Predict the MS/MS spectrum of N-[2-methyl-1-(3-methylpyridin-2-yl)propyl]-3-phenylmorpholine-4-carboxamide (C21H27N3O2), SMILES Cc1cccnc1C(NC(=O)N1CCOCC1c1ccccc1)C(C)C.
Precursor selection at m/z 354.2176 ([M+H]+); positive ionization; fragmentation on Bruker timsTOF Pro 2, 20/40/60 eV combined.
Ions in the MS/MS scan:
(70.029 : 2); (106.066 : 10); (107.073 : 11); (118.066 : 8); (132.081 : 4); (133.089 : 4); (148.113 : 85); (190.087 : 3); (191.119 : 100); (354.218 : 4)
CCS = 184.2
